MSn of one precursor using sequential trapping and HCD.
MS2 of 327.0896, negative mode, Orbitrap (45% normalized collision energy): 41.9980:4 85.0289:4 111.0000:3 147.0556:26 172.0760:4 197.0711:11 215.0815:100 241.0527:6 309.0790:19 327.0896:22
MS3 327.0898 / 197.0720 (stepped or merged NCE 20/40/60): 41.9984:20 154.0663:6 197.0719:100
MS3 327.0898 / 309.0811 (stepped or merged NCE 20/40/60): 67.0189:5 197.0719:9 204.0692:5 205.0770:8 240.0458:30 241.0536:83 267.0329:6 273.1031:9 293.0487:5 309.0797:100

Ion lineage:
C18H16ClN2O2-, minus C6H7ClO gives C12H9N2O-
C18H16ClN2O2-, minus H2O gives C18H14ClN2O-
Adduct: [M-H]-
Formula: C18H17ClN2O2
Smiles: Cc1c(NC(=O)c2cccc(Cl)c2)cccc1NC(=O)C1CC1
Name: 3-chloro-N-{3-[(cyclopropylcarbonyl)amino]-2-methylphenyl}benzamide
